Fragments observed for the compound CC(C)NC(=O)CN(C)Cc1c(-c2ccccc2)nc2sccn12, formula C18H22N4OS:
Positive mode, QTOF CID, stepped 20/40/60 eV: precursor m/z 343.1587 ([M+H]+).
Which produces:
strong (>30%): 213.0486 [C12H9N2S+]
medium (5-30%): 72.0805 [C4H10N+] 143.1184 [C7H15N2O+] 186.0379 201.0485 [C11H9N2S+] 215.0460
weak (<5%): 128.0499 343.1593 [C18H23N4OS+]
CCS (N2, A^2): 186.4
